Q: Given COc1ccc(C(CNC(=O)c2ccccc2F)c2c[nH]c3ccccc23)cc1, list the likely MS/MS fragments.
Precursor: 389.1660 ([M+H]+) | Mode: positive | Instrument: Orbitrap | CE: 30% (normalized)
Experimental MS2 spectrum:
strong (>30%): 123.0235
medium (5-30%): 272.1076 229.1021
